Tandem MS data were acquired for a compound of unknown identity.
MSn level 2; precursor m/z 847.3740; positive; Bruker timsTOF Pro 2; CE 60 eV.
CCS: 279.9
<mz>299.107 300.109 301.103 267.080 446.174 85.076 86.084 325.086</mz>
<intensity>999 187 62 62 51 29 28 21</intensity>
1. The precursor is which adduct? [2M+H]+
2. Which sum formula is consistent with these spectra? C20H29N3O5S
3. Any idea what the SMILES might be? COC(=O)c1ccc(C)c(S(=O)(=O)N2CCN(C(=O)NC3CCCCC3)CC2)c1
